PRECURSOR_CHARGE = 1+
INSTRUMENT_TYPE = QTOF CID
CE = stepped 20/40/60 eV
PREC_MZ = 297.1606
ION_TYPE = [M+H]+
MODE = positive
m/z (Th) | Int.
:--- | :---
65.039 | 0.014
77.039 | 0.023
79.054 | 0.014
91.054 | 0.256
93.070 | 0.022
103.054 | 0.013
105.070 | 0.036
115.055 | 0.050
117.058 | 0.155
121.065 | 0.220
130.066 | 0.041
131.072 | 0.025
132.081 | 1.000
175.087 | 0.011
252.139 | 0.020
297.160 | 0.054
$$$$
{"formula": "C18H20N2O2", "smiles": "COc1ccccc1CNC(=O)CN1CCc2ccccc21"}
